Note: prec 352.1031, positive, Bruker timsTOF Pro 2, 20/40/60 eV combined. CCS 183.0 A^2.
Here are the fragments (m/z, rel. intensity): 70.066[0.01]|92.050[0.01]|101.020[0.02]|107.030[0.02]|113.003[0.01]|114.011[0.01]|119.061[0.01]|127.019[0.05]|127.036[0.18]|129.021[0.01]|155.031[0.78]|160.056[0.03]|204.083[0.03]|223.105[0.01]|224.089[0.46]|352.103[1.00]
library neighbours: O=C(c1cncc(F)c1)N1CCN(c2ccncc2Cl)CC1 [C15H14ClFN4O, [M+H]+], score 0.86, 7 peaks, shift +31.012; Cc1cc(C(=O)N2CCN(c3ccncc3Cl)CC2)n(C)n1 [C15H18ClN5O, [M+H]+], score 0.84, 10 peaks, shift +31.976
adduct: [M+H]+
neutral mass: 351.0950
candidate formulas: C13H18FNO9 (-2.1 ppm), C17H16ClF2N3O (+2.4 ppm), C12H19ClFN5O2S (+7.5 ppm), C15H10FN9O (-9.7 ppm); 91 CHNOPSFCl formulas within 10 ppm
formula: C17H16ClF2N3O
precursor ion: C17H17ClF2N3O+
fragments: 224.089 C12H12F2NO+, 155.031 C8H5F2O+, 127.036 C7H5F2+
smiles: Cc1cc(F)c(C(=O)N2CCN(c3ccncc3Cl)CC2)cc1F
